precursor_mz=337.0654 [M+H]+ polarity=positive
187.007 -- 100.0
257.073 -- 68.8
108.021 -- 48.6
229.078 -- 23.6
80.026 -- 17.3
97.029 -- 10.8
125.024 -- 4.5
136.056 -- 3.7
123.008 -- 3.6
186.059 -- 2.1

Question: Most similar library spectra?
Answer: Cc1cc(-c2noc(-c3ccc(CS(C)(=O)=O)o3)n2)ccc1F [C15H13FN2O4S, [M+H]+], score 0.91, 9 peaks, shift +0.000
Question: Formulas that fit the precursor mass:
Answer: C15H13FN2O4S (+0.3 ppm), C18H12F4S (-4.3 ppm), C12H14ClF5O3 (+8.8 ppm); 114 CHNOPSFCl formulas within 10 ppm
Question: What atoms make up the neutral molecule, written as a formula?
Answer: C15H13FN2O4S
Question: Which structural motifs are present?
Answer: sulfone, benzene ring, furan, aryl fluoride
Question: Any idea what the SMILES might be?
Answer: Cc1ccc(-c2noc(-c3ccc(CS(C)(=O)=O)o3)n2)cc1F
Question: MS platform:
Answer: Bruker timsTOF Pro 2
Question: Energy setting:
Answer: stepped 20/40/60 eV
Question: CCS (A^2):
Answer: 177.3
